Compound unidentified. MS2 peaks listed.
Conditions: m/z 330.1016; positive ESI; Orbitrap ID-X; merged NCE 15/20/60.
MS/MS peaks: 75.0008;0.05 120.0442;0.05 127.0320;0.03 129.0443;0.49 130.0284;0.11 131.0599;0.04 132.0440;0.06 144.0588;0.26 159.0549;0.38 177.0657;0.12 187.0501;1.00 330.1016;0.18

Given [M+H]+, one obtains M = 330.1016 - 1.0073 = 329.0943 Da.
30 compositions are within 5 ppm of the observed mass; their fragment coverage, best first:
C15H15N5O2S -1.0 ppm, 100%
C12H16FN5O3S -4.5 ppm, 100%
C13H17FN3O4P +0.8 ppm, 98%
C10H16ClN9S +1.6 ppm, 93%
Parsimony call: C15H15N5O2S (-1.0 ppm, RDBE 11) beats C12H16FN5O3S, which covers the fragments equally but needs more heteroatom kinds.
Assigned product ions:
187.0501 C10H7N2O2+, loss of C5H9N3S
159.0549 C9H7N2O+, loss of C6H9N3OS
144.0588 C5H10N3S+, loss of C10H6N2O2
131.0599 C8H7N2+, loss of C7H9N3O2S
130.0284 C8H4NO+, loss of C7H12N4OS
Give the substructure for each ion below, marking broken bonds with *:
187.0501 *C(=O)Cn1cnc2ccccc2c1=O
159.0549 *Cn1cnc2ccccc2c1=O
144.0588 *Nc1nnc(CCC)s1
The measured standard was 2-(4-Oxo-4H-quinazolin-3-yl)-N-(5-propyl-[1,3,4]thiadiazol-2-yl)-acetamide (C15H15N5O2S), SMILES CCCc1nnc(NC(=O)Cn2cnc3ccccc3c2=O)s1.
Isomeric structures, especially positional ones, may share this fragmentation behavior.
